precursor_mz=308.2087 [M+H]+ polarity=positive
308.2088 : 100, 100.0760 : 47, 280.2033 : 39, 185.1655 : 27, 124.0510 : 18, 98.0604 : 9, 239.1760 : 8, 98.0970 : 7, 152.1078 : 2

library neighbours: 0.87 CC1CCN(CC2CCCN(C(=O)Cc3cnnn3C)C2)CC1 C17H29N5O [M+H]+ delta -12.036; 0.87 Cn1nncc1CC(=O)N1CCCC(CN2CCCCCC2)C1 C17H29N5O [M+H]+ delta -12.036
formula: C15H25N5O2
precursor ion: C15H26N5O2+
fragments: 185.1655 C10H21N2O+; 124.0510 C5H6N3O+; 100.0760 C5H10NO+; 98.0970 C6H12N+; 98.0604 C5H8NO+
rdbe: 6
smiles: Cn1nncc1CC(=O)N1CCCC(CN2CCOCC2)C1
instrument: Bruker timsTOF Pro 2
collision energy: stepped 20/40/60 eV
ccs: 166.1
